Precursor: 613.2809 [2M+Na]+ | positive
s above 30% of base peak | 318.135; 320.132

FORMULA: C15H22ClN3O
INSTRUMENT: Bruker timsTOF Pro 2
COLLISION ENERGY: 60 eV
CCS: 265.1
